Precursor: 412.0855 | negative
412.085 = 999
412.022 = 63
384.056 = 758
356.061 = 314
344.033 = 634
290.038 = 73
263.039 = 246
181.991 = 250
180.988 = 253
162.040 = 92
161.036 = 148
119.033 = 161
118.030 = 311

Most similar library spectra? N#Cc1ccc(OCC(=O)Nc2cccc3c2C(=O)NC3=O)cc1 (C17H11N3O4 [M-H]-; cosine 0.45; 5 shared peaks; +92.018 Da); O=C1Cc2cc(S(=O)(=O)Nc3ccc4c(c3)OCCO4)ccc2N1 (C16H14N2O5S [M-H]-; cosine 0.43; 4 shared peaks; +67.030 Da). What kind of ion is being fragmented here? [M-H]-. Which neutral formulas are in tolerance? C21H19NO6S (-1.3 ppm), C18H17F2NO8 (+1.3 ppm), C11H18Cl2F5N7 (+1.7 ppm), C14H16F5N5O2S (-4.1 ppm), C22H21ClNO3P (-4.8 ppm); 109 CHNOPSFCl formulas within 5 ppm. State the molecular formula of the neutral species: C21H19NO6S. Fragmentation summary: 384.056 C19H14NO6S-, 356.061 C18H14NO5S-, 263.039 C13H11O4S-, 181.991 C7H4NO3S-, 118.030 C7H4NO-. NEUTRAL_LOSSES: C2H4 (ethylene) to 384.056. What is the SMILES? COc1ccccc1Oc1ccc(S(=O)(=O)Nc2ccc3c(c2)OCCO3)cc1. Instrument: Orbitrap ID-X. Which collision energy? stepped or merged NCE 20/45/60.
